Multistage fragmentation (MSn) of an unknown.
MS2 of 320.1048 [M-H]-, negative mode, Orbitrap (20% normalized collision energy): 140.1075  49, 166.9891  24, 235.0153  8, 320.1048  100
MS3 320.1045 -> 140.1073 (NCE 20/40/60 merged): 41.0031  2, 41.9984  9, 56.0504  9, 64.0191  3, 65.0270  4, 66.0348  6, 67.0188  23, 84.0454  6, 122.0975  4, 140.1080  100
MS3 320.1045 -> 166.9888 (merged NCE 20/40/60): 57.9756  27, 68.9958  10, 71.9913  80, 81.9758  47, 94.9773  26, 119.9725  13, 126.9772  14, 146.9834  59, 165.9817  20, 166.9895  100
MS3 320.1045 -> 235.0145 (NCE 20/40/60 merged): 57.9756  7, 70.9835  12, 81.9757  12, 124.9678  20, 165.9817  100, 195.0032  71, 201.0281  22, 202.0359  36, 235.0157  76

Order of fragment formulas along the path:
C13H17F3N3OS- -(C5H3F3N2S)-> C8H14NO-
C13H17F3N3OS- -(C9H15NO)-> C4H2F3N2S-
Question: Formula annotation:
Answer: C13H18F3N3OS
Question: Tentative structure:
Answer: CC(C)(C)NC(=O)C1CCN(c2nc(C(F)(F)F)cs2)C1
Question: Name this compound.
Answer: N-tert-butyl-1-[4-(trifluoromethyl)-1,3-thiazol-2-yl]pyrrolidine-3-carboxamide
